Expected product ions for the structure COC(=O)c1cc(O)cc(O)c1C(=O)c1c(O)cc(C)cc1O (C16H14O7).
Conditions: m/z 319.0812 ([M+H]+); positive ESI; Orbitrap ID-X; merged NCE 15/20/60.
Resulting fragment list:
above 30% of base peak: m/z 125.059 195.029
5-30%: m/z 68.997 136.015 151.039 167.034 169.050 301.071
